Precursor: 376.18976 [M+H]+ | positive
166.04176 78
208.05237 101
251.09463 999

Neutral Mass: 375.1826
Formula: C19H26ClN5O
Smiles: CC(C)Cn1ncnc1CN1CC(CC(=O)N(C)C)c2cc(Cl)ccc21
Instrument: Orbitrap ID-X
Collision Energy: NCE 30%
